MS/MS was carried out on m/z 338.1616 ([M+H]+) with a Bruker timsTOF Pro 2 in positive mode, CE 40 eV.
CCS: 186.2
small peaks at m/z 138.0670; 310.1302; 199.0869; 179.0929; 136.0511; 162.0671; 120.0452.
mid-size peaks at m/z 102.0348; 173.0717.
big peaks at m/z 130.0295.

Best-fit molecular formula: C18H19N5O2. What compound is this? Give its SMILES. CCOc1ccnc(N2CCN(C(=O)c3ccc(C#N)cc3)CC2)n1. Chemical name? 4-[4-(4-ethoxypyrimidin-2-yl)piperazine-1-carbonyl]benzonitrile.
